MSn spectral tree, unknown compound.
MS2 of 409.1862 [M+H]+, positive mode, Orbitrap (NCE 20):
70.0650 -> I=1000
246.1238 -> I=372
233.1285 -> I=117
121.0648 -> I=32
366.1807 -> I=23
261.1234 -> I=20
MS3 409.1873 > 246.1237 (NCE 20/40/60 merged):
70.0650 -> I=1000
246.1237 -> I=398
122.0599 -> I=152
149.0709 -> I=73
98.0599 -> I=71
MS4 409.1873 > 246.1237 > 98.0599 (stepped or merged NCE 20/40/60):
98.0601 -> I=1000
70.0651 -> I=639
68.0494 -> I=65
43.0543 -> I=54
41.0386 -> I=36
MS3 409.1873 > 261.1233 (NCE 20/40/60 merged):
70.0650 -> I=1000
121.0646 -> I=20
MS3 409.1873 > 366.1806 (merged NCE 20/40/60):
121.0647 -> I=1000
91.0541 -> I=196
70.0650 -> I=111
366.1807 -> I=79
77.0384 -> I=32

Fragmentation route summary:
C22H25N4O4+ -(C9H9NO2)-> C13H16N3O2+ -(C8H8N2O)-> C5H8NO+
C22H25N4O4+ -(CHNO)-> C21H24N3O3+
Which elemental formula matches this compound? C22H24N4O4. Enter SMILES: COc1ccc(-c2noc(C3CCCN3C(=O)NCc3cccc(OC)c3)n2)cc1. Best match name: 2-[3-(4-METHOXYPHENYL)-1,2,4-OXADIAZOL-5-YL]-N-[(3-METHOXYPHENYL)METHYL]PYRROLIDINE-1-CARBOXAMIDE.
